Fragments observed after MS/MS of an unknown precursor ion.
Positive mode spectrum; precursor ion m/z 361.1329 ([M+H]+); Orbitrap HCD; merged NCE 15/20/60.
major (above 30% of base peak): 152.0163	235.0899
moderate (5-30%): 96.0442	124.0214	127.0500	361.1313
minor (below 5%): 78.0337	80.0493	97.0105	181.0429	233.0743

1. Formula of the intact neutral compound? C17H20N4O3S
2. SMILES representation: c1(SC)ncccc1C(=O)N1CCC(Oc2ncc(OC)cn2)CC1
